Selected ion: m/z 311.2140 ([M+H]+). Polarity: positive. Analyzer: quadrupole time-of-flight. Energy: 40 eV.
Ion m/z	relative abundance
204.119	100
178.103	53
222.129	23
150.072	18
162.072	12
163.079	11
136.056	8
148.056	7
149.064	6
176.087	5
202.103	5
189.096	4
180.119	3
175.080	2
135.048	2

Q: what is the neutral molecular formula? C17H27FN2O2
Q: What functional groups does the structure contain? alcohol; secondary amine; aniline nitrogen; benzene ring; piperidine; aryl fluoride
Can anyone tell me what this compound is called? 1-(4-fluoro-2-{1-[(1-hydroxybutan-2-yl)amino]ethyl}phenyl)piperidin-4-ol
Proposed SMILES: CCC(CO)NC(C)c1cc(F)ccc1N1CCC(O)CC1
